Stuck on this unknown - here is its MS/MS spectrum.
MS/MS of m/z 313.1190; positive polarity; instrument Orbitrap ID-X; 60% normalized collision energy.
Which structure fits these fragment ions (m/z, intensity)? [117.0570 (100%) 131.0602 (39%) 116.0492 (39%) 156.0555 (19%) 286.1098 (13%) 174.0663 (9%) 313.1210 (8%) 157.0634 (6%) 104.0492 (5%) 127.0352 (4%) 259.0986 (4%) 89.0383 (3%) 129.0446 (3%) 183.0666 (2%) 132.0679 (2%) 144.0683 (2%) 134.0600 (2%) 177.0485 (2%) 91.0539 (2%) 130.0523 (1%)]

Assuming [M+H]+, subtracting the adduct gives 313.1190 - 1.0073 = 312.1117 Da for the neutral.
Candidates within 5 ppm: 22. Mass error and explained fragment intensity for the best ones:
C10H16N8O2S +0.1 ppm, 91%
C18H12N6 -2.0 ppm, 93%
C15H21FN2S2 -4.2 ppm, 86%
Selected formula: C18H12N6 (error -2.0 ppm, RDBE 16).
Annotated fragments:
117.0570 C8H7N+, loss of C10H6N5
116.0492 C8H6N+, loss of C10H7N5
Assign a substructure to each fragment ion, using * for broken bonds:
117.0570 *c1c[nH]c2ccccc12
116.0492 *c1c[nH]c2ccccc12
We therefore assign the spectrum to c1(-c2nc3nccc(-c4cccnc4)n3n2)c[nH]c2ccccc12, a compound of formula C18H12N6.
